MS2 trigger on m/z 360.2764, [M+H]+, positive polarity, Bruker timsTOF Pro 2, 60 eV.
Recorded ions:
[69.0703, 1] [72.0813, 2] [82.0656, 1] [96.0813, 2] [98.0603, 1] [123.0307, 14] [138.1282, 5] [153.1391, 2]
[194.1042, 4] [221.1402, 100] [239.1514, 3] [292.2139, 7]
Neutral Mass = 359.2685
Precursor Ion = C20H34N5O+
Fragments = 292.2139 C15H26N5O+; 221.1402 C11H17N4O+; 194.1042 C8H12N5O+
Formula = C20H33N5O
Rdbe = 7
Groups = amide, aniline nitrogen, piperidine, pyrrolidine
Smiles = CC1CCN(c2nnc(C(=O)N3CCCC3)n2CCC2CC2)CC1(C)C
Name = 1-[4-(2-cyclopropylethyl)-5-(pyrrolidine-1-carbonyl)-4H-1,2,4-triazol-3-yl]-3,3,4-trimethylpiperidine
